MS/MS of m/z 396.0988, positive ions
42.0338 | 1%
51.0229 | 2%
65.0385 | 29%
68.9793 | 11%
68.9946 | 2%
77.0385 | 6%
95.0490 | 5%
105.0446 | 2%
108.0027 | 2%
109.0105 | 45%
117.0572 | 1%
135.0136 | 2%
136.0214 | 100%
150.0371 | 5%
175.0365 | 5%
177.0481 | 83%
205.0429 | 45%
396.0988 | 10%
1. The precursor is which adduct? [M+H]+
2. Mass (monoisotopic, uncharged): 395.0915
3. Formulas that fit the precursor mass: C18H16F3N3O2S (0.0 ppm), C11H16F2N7O5P (-0.9 ppm), C17H27Cl2NOS2 (+1.0 ppm); 89 CHNOPSFCl formulas within 5 ppm
4. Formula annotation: C18H16F3N3O2S
5. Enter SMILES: CN(CC(=O)NCc1ccc(OC(F)(F)F)cc1)c1nc2ccccc2s1
6. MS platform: Orbitrap ID-X, MSn scans merged into one pseudo-MS2
7. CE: stepped or merged NCE 20/30/40/60
